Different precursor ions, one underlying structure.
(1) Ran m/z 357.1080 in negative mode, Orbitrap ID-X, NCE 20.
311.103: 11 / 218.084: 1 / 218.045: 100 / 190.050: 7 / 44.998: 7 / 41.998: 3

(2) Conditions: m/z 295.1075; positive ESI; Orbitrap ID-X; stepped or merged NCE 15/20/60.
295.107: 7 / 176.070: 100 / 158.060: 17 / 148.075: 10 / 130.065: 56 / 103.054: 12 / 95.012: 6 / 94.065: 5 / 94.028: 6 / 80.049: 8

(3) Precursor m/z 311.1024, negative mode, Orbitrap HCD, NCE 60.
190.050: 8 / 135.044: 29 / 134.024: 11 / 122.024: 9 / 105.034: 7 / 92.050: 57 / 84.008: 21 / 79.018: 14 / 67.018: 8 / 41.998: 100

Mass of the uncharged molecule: 312.1098 from 357.1080 as [M+HCOO]-; 312.1108 from 295.1075 as [M+H-H2O]+; 312.1097 from 311.1024 as [M-H]-.
What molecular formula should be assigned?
C17H16N2O4
Product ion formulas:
from the [M+H-H2O]+ precursor, 176.070 C10H10NO2+, 158.060 C10H8NO+, 148.075 C9H10NO+, 130.065 C9H8N+, 103.054 C8H7+
Propose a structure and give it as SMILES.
O=C(NCC(O)c1ccc(-c2ccco2)o1)Nc1ccccc1
